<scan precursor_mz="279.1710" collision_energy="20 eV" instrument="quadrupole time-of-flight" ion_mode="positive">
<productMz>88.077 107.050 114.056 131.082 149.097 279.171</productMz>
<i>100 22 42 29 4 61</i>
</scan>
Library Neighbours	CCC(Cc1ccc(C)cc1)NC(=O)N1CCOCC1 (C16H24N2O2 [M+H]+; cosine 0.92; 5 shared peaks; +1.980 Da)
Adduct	[M+H]+
Candidate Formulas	C12H23FN2O4 (-1.7 ppm), C15H22N2O3 (+2.4 ppm), C14H27ClO3 (-4.1 ppm), C9H23N6O2P (+6.2 ppm); 13 CHNOPSFCl formulas within 10 ppm
Formula	C15H22N2O3
Smiles	CC(CCc1ccc(O)cc1)NC(=O)N1CCOCC1
